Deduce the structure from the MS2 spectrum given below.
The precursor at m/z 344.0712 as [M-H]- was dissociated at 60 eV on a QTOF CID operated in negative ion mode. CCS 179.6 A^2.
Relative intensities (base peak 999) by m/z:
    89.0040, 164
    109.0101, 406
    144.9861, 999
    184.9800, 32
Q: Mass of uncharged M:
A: 345.0779
Q: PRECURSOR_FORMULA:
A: C15H16ClFNO5-
Q: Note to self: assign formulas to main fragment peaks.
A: 144.9861 C6H3ClFO-; 109.0101 C6H2FO-
Q: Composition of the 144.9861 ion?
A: C6H3ClFO-
Q: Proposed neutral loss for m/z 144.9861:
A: C9H13NO4
Q: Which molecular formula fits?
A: C15H17ClFNO5
Q: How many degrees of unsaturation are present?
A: 7
Q: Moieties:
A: carboxylic acid, amide, benzene ring, aryl fluoride, aryl chloride
Q: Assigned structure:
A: O=C(O)CN(C(=O)COc1ccc(F)c(Cl)c1)C1CCOCC1
